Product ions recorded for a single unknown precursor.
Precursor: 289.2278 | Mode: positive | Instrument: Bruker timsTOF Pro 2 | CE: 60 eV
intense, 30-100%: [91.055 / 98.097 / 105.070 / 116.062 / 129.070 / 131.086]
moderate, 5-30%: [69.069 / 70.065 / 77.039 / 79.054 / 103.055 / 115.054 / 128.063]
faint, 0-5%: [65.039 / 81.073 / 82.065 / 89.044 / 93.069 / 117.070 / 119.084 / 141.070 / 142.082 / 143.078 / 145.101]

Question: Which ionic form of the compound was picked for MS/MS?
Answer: [M+H]+
Question: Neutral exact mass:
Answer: 288.2202
Question: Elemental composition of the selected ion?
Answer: C18H29N2O+
Question: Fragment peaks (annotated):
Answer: 131.086 C10H11+, 129.070 C10H9+, 116.062 C9H8+, 115.054 C9H7+, 105.070 C8H9+, 103.055 C8H7+, 98.097 C6H12N+, 91.055 C7H7+
Question: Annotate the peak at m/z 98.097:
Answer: C6H12N+
Question: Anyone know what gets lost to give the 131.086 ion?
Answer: C8H18N2O
Question: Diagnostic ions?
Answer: 91.055 = benzyl/tropylium; 77.039 = phenyl
Question: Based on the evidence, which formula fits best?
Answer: C18H28N2O
Question: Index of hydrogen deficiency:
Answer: 6
Question: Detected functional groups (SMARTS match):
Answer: amide, primary amine, benzene ring, piperidine
Question: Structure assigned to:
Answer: 1-(4-amino-2-methylpiperidin-1-yl)-5-(4-methylphenyl)pentan-1-one
Question: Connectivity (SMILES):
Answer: C1(N)CCN(C(=O)CCCCc2ccc(C)cc2)C(C)C1
